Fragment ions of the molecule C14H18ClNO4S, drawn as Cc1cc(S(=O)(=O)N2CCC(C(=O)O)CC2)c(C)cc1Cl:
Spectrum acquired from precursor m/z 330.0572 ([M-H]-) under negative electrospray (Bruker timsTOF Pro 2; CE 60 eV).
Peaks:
# s [over 30%]
139.033 [C8H8Cl-]; 202.995
# m [5 to 30%]
63.962 [O2S-]; 64.970 [HO2S-]; 79.981 [H2NO2S-]; 184.980; 218.006 [C8H9ClNO2S-]
# w [up to 5%]
77.965 [NO2S-]; 91.981 [CH2NO2S-]; 154.041; 155.025; 203.006
CCS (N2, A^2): 173.4
